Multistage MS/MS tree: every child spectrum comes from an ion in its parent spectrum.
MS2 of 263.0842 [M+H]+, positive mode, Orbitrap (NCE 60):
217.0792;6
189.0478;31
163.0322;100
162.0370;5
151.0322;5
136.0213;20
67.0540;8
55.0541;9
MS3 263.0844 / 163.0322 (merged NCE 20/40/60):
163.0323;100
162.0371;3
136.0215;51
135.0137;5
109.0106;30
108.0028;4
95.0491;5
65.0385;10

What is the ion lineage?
C13H15N2O2S+, minus C5H8O2 gives C8H7N2S+
{"formula": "C13H14N2O2S", "smiles": "N1(c2nc3ccccc3s2)CCC(C(=O)O)CC1"}
